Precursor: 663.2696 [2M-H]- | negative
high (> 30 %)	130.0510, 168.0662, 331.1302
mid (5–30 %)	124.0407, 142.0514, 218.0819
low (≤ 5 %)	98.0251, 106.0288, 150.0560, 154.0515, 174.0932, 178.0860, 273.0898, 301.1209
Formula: C17H20N2O5
Groups: carboxylic acid; amide; lactam; benzene ring; morpholine
Smiles: Cc1ccc(N2CC(C(=O)N3CCOC(C(=O)O)C3)CC2=O)cc1
Instrument: Bruker timsTOF Pro 2
Collision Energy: 60 eV
Ccs: 251.4
